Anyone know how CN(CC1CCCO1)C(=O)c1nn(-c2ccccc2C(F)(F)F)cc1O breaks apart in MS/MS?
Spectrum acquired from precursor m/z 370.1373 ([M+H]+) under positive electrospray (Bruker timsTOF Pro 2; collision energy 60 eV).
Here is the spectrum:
85.065, 3%; 98.097, 3%; 116.108, 4%; 126.028, 2%; 127.036, 21%; 134.041, 6%
145.027, 18%; 152.032, 58%; 172.037, 15%; 179.042, 6%; 180.026, 3%; 255.038, 100%
Collision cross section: 173.7
